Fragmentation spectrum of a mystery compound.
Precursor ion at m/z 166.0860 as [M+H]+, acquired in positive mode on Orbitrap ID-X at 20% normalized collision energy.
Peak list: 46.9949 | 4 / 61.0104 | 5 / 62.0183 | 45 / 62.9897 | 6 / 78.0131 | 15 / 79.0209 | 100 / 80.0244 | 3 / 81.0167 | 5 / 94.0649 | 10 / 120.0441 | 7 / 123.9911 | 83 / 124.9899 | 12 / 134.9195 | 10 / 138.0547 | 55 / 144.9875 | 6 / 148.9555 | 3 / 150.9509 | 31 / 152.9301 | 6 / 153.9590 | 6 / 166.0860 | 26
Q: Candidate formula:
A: C9H11NO2
Q: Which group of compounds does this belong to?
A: Benzenoids > Benzene and substituted derivatives > Benzoic acids and derivatives
Q: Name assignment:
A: benzocaine
Q: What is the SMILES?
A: CCOC(=O)c1ccc(N)cc1
